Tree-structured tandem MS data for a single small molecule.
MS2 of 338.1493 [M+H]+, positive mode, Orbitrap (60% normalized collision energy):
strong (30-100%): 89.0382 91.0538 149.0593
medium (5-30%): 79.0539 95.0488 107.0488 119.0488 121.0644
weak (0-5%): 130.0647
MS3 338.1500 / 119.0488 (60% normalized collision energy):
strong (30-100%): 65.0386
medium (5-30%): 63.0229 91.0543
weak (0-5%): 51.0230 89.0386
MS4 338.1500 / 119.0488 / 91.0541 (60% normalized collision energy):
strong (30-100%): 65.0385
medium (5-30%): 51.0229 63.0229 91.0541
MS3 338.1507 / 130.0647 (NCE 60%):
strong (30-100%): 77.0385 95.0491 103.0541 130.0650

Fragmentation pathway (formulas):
C19H20N3O3+, minus C11H13N3O2 gives C8H7O+, minus CO gives C7H7+
C19H20N3O3+, minus C10H12N2O3 gives C9H8N+
1. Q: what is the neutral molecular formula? C19H19N3O3
2. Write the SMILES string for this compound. COCc1cccc(C(=O)N(C)Cc2nc(=O)c3ccccc3[nH]2)c1
3. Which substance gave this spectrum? 3-(methoxymethyl)-N-methyl-N-[(4-oxo-3,4-dihydroquinazolin-2-yl)methyl]benzamide
